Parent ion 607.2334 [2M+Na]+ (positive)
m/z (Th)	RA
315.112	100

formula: C15H17FN2O3
instrument: Bruker timsTOF Pro 2
collision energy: 20 eV
ccs: 244.0
